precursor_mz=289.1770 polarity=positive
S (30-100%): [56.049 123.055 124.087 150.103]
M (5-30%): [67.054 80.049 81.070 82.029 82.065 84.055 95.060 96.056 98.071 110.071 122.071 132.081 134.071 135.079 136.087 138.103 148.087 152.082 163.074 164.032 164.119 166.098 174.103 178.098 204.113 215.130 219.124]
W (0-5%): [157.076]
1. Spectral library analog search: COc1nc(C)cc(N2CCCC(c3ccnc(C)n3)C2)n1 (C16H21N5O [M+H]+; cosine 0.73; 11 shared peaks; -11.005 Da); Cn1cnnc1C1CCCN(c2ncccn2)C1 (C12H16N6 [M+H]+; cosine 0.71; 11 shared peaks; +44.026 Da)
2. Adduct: [M+H]+
3. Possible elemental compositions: C14H20N6O (-0.5 ppm), C16H23F3O (-1.3 ppm), C19H22F2 (+2.7 ppm), C13H24N2O5 (+4.2 ppm); 7 CHNOPSFCl formulas within 5 ppm
4. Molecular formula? C14H20N6O
5. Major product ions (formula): 150.103 C8H12N3+; 134.071 C7H8N3+; 124.087 C6H10N3+; 123.055 C6H7N2O+; 56.049 C3H6N+
6. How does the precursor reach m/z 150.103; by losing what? C6H9N3O
7. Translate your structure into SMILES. COc1nc(C)cc(N2CCC(c3nncn3C)CC2)n1
8. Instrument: Orbitrap ID-X
9. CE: NCE 60
